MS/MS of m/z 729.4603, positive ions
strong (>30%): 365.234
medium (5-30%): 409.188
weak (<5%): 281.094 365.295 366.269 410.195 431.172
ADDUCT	[2M+H]+
NEUTRAL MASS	364.2263
FORMULA	C22H28N4O
PRECURSOR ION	C44H57N8O2+
FRAGMENTS	365.234 C22H29N4O+
GROUPS	amide, benzene ring, indole, piperidine, imidazole
SMILES	CCc1cccc2c(C3CCN(C(=O)CCc4cncn4C)CC3)c[nH]c12
INSTRUMENT	Bruker timsTOF Pro 2
COLLISION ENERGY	20 eV
CCS	265.7
